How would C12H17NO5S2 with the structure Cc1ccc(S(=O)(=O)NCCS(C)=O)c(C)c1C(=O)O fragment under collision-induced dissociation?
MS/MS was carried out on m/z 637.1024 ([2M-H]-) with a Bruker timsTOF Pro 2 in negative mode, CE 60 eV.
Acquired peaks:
<pre>
'210.0598','100'
'169.0332','85'
'169.9954','46'
'274.0587','34'
'184.0440','32'
'91.9816','7'
'77.0074','6'
'106.0335','5'
'196.0434','4'
'105.9977','4'
'228.0711','2'
</pre>
CCS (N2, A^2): 227.6
